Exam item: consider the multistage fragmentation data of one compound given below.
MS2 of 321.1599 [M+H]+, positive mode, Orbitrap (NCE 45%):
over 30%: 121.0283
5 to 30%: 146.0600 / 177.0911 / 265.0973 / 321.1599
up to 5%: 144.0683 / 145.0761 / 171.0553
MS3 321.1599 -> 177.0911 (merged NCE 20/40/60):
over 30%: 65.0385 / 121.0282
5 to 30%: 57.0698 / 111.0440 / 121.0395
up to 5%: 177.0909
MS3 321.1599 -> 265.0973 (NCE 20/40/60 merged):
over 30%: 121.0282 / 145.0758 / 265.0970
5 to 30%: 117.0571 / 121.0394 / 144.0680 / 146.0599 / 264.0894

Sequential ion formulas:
C20H21N2O2+ -(C9H8N2)-> C11H13O2+
C20H21N2O2+ -(C4H8)-> C16H13N2O2+
FORMULA	C20H20N2O2
SMILES	CC(C)COc1ccc(C(=O)Nc2cccc3ncccc23)cc1
